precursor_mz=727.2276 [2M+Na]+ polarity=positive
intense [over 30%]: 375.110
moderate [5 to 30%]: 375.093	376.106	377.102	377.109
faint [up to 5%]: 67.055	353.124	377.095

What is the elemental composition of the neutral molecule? C17H21ClN2O4. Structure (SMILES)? CC(=O)N(CC(=O)O)C1CCCN(C(=O)c2cccc(Cl)c2)CC1. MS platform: Bruker timsTOF Pro 2. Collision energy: 20 eV. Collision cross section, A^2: 260.9.
